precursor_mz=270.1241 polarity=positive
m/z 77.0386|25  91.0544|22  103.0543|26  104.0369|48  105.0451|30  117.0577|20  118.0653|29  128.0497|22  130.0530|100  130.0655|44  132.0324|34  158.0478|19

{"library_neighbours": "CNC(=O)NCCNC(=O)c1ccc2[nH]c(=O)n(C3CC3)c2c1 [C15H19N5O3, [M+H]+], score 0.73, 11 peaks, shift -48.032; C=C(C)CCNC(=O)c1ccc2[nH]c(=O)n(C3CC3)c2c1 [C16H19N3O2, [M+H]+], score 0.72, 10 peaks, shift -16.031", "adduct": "[M+H]+", "neutral_mass": "269.1164", "formula": "C15H15N3O2", "fragments": "132.0324 C7H4N2O+, 130.0530 C8H6N2+, 105.0451 C6H5N2+, 104.0369 C6H4N2+, 77.0386 C6H5+", "smiles": "CC#CCNC(=O)c1ccc2[nH]c(=O)n(C3CC3)c2c1", "instrument": "Bruker timsTOF Pro 2", "collision_energy": "60 eV", "ccs": "167.3"}
